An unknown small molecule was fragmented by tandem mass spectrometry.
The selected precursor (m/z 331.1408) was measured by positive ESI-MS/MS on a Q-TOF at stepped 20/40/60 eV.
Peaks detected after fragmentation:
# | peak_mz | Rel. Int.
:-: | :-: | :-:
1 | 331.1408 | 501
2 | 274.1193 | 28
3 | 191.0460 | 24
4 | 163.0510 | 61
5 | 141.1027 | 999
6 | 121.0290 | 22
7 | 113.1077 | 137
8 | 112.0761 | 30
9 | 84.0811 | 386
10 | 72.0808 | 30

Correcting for [M+H]+, the parent compound comes out at 331.1408 - 1.0073 = 330.1335 Da.
The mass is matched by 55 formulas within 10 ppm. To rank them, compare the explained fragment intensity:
C16H18N4O4 +2.2 ppm, 100%
C11H19ClN8O2 +4.8 ppm, 100%
C10H19N8O3P +5.3 ppm, 100%
C13H19FN4O5 -1.3 ppm, 97%
Result: C16H18N4O4 (+2.2 ppm, RDBE 10). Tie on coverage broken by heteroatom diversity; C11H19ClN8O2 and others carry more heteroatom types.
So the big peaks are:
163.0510 C8H7N2O2+, loss of C8H12N2O2
141.1027 C7H13N2O+, loss of C9H6N2O3
113.1077 C6H13N2+, loss of C10H6N2O4
112.0761 C6H10NO+, loss of C10H9N3O3
84.0811 C5H10N+, loss of C11H9N3O4
Here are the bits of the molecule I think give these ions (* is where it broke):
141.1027 *CNC1C(=O)NCC1(C)C
112.0761 *C1C(=O)NCC1(C)C
The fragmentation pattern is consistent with CC1(C)CNC(=O)C1NCc1nc(-c2ccc3c(c2)OCO3)no1, formula C16H18N4O4.
